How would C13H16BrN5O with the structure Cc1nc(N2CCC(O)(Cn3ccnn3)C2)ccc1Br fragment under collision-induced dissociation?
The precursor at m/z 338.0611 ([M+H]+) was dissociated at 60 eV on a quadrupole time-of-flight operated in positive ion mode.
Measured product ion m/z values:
m/e|I %|assignment
90.035|13|C6H4N+
91.042|18|C6H5N+
142.950|80|
169.960|100|C6H5BrN+
171.976|11|C6H7BrN+
198.987|42|C7H8BrN2+
210.987|7|C8H8BrN2+
213.003|12|C8H10BrN2+
